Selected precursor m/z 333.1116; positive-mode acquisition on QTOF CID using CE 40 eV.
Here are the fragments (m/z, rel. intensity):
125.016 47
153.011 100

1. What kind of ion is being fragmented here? [M+H]+
2. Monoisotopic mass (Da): 332.1040
3. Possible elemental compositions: C19H18F2OS (-1.0 ppm), C16H17ClN4O2 (+1.0 ppm), C12H22ClFO7 (+1.5 ppm), C11H25O7PS (-4.6 ppm), C10H19ClF2N4O4 (-5.9 ppm); 82 CHNOPSFCl formulas within 10 ppm
4. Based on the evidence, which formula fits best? C16H17ClN4O2
5. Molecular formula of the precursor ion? C16H18ClN4O2+
6. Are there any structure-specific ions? 125.016 = chlorobenzyl
7. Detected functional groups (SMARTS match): amide; benzene ring; pyrrolidine; pyrimidine; aryl chloride
8. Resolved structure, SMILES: Cc1c(Cl)cccc1C(=O)N1CCC(c2cc(O)nc(N)n2)C1
